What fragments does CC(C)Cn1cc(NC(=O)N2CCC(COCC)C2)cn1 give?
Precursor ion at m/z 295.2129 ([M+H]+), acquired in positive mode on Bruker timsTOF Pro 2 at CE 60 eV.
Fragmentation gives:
short [<5%]: 82.066
medium [5-30%]: 82.041 84.082
tall [>30%]: 110.036
Collision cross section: 182.8
